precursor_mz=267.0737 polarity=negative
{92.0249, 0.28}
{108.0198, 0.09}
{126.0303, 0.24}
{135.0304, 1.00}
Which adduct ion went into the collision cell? [M-H]-
Which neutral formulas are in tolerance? C10H12N4O5 (+0.8 ppm), C11H16N4S2 (-2.5 ppm), C13H17ClN2S (+3.3 ppm), C12H22Cl2S (-3.5 ppm); 13 CHNOPSFCl formulas within 5 ppm
Identify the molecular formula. C10H12N4O5
State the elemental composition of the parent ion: C10H11N4O5-
Name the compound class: Nucleosides, nucleotides, and analogues > Purine nucleosides
Compound: inosine
Structure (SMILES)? [nH]1cnc(=O)c2ncn(C3OC(CO)C(O)C3O)c12
Which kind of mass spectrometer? Orbitrap ID-X
Energy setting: NCE 60
